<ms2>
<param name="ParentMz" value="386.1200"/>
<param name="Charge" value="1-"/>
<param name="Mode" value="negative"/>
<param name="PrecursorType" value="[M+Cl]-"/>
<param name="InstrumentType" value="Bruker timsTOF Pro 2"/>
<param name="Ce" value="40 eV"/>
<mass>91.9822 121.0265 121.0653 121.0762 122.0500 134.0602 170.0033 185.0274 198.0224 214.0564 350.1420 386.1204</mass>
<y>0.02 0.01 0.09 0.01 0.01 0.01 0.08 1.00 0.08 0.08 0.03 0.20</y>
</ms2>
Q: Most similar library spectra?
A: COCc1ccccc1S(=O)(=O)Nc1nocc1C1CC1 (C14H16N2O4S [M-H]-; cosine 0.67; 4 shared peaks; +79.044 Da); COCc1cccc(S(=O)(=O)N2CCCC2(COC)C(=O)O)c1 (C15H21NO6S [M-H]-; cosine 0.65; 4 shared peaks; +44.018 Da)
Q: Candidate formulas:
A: C18H25NO4S (+0.5 ppm), C19H21N5S (-3.3 ppm), C10H24ClF2N5O4 (+6.0 ppm); 53 CHNOPSFCl formulas within 10 ppm
Q: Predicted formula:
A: C18H25NO4S
Q: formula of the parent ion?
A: C18H25ClNO4S-
Q: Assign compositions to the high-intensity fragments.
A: 214.0564 C9H12NO3S-, 185.0274 C8H9O3S-, 121.0653 C8H9O-
Q: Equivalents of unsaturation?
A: 7
Q: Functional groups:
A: methoxy, sulfonamide, benzene ring
Q: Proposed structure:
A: COc1ccc(S(=O)(=O)N2CC3(CCOCC3)C2C2CC2)c(C)c1
